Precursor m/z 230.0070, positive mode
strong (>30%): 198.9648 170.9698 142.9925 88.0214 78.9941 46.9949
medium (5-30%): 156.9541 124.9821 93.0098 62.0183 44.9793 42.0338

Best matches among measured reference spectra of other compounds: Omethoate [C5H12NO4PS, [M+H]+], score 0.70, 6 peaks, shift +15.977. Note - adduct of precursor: [M+H]+. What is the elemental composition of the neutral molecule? C5H12NO3PS2. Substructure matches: amide. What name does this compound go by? dimethoate. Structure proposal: CNC(=O)CSP(=S)(OC)OC. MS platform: Orbitrap ID-X. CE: stepped or merged NCE 15/20/60.
